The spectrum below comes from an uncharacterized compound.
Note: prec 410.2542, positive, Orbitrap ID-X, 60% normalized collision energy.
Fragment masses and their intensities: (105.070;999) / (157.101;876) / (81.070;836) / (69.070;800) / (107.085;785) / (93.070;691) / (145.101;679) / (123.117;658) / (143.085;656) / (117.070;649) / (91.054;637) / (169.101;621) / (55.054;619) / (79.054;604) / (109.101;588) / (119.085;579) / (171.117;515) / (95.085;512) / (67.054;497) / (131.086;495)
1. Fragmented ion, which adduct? [M+NH4]+
2. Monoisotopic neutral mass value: 392.2199
3. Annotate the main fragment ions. 157.101 C12H13+; 107.085 C8H11+; 105.070 C8H9+; 81.070 C6H9+; 69.070 C5H9+
4. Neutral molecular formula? C22H32O6
5. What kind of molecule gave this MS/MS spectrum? Prenol lipids / Diterpenoids
6. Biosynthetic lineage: Terpenoids > Diterpenoids > Labdane diterpenoids
7. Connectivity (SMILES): CC12CCCC(C)(C)C1C(O)C=C(C=O)C2CCC(=CC(=O)O)COC(C)=O
8. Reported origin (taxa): Acritopappus confertus
